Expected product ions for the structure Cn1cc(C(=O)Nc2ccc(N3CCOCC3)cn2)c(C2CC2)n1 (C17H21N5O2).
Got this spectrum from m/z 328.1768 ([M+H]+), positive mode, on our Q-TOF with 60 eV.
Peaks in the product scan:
121.077 (100), 94.066 (69), 80.051 (60), 105.045 (28), 106.053 (23), 93.046 (23), 149.072 (20), 93.058 (14)
CCS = 182.6
